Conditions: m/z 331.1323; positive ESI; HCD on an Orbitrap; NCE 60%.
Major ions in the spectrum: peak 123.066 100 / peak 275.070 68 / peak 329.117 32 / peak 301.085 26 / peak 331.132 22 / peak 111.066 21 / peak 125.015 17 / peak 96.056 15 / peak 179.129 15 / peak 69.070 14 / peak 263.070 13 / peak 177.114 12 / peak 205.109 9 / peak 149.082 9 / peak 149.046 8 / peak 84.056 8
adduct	[M+H]+
formula	C17H19ClN4O
name	2-(4-CHLOROPHENYL)-N-[2-(PIPERIDIN-1-YL)PYRIMIDIN-5-YL]ACETAMIDE
smiles	O=C(Cc1ccc(Cl)cc1)Nc1cnc(N2CCCCC2)nc1
